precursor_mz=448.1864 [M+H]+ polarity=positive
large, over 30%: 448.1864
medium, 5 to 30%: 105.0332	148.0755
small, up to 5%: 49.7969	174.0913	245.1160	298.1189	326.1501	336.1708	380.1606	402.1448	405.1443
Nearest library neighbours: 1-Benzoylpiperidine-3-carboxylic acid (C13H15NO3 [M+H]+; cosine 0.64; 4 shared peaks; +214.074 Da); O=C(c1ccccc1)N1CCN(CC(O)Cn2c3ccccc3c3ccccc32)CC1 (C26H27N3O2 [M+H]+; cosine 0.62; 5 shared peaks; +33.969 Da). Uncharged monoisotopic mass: 447.1794. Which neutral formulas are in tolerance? C25H25N3O5 (-0.7 ppm), C18H28ClF2N7S (+1.7 ppm), C12H24F3N9O6 (-2.3 ppm), C15H26ClF4N7O2 (+4.2 ppm); 89 CHNOPSFCl formulas within 5 ppm. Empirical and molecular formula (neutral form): C25H25N3O5. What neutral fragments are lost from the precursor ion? C2H6O (ethanol) to 402.1448. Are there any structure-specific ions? 105.0332 = benzoyl. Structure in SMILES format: CCOC(=O)c1ccc(N2CCN(C(=O)c3ccccc3)CC2)c(NC(=O)c2ccco2)c1. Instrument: Orbitrap ID-X. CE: NCE 20.
